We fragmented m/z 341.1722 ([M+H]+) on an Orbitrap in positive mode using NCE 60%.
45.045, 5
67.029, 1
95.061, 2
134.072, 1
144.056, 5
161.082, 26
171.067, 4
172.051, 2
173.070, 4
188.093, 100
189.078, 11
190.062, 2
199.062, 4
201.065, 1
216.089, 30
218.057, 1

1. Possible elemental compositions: C17H20N6O2 (+0.4 ppm), C14H29O7P (-0.5 ppm), C15H33O2PS2 (-3.0 ppm), C16H33ClOS2 (-3.6 ppm); 25 CHNOPSFCl formulas within 5 ppm
2. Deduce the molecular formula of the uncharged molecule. C17H20N6O2
3. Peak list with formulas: 216.089 C10H10N5O+, 199.062 C10H7N4O+, 188.093 C9H10N5+, 171.067 C9H7N4+, 144.056 C8H6N3+
4. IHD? 11
5. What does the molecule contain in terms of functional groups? lactam; pyridine; pyrimidine
6. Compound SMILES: Cc1cc(Nc2cc(N)ncn2)c(=O)n2c1C(=O)NC21CCCCC1
7. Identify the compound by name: Tomivosertib
